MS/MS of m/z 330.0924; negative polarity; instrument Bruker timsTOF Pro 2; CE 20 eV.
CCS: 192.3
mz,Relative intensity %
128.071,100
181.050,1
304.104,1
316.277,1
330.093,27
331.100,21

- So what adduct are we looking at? [M-H]-
- So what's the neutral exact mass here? 331.0991
- Elemental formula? C16H17N3O3S
- What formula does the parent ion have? C16H16N3O3S-
- Please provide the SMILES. O=C(O)C1CCN(C(=O)Cc2csc(-c3cccnc3)n2)CC1
